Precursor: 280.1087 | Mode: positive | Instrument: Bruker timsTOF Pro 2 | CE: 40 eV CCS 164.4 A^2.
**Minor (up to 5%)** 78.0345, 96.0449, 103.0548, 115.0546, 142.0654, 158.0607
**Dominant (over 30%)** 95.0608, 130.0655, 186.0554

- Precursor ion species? [M+H]+
- Mass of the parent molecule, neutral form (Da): 279.1008
- Molecular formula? C16H13N3O2
- Functional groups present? amide; benzene ring; pyridine
- 2D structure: Cc1c(C(=O)Nc2ccncc2)c(O)nc2ccccc12
